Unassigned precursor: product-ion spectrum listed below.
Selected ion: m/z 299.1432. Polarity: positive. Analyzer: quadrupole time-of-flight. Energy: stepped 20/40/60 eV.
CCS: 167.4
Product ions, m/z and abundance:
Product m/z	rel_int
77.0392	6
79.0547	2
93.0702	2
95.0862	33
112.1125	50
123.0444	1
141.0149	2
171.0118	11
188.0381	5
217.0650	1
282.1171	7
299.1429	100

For [M+H]+ the neutral molecule weighs 299.1432 - 1.0073 = 298.1359.
Taking C14H22N2O3S from the 30 candidates at 10 ppm (+2.7 ppm error, RDBE 5).
Formulas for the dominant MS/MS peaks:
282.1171 C14H20NO3S+, loss of ammonia (H3N)
188.0381 C7H10NO3S+, loss of C7H13N
171.0118 C7H7O3S+, loss of C7H16N2
112.1125 C7H14N+, loss of C7H9NO3S
95.0862 C7H11+, loss of C7H12N2O3S
77.0392 C6H5+, loss of C8H18N2O3S; phenyl
The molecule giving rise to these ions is COc1ccccc1S(=O)(=O)NC1CCCCC1CN (C14H22N2O3S).
